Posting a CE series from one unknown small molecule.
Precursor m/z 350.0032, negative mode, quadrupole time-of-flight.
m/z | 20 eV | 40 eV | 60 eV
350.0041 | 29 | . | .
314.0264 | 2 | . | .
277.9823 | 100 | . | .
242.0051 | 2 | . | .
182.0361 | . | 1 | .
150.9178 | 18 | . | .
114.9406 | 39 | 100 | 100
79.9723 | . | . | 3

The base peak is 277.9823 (C10H10Cl2NO2S-) when the collision energy is low and 114.9406 (C4ClS-) when it is high.
Give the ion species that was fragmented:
[M-H]-
Annotated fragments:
277.9823 C10H10Cl2NO2S-; 150.9178 C4HCl2S-; 114.9406 C4ClS-
Predicted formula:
C13H15Cl2NO4S
SMILES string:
O=C(O)CCN(C(=O)c1cc(Cl)sc1Cl)C1CCOCC1
